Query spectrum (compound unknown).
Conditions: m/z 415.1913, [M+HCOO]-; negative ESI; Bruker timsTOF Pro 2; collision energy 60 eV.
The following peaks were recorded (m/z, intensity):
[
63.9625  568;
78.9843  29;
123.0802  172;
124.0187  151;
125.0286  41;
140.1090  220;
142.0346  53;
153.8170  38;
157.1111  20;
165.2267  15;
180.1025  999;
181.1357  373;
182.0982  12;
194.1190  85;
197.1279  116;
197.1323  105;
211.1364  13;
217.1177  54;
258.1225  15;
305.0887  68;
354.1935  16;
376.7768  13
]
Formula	C18H30N2O4S
Smiles	O=C(CCC1CCCC1)NCC(=O)N1CCCC2(CCS(=O)(=O)C2)C1
